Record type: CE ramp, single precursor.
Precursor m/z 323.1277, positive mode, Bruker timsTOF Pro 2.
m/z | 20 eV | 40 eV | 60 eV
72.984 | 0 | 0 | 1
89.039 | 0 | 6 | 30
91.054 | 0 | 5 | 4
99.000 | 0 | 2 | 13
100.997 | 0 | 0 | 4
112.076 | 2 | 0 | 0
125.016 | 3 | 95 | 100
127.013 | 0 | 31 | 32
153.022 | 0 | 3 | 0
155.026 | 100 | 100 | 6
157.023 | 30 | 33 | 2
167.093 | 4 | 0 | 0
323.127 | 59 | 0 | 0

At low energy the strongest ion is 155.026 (C8H8ClO+), but at high energy 125.016 (C7H6Cl+) outgrows it.
adduct	[M+H]+
fragments	155.026 C8H8ClO+; 125.016 C7H6Cl+; 99.000 C5H4Cl+; 89.039 C7H5+
formula	C15H19ClN4O2
smiles	COc1cc(Cl)ccc1CN1CC(OC)C(c2c[nH]nn2)C1
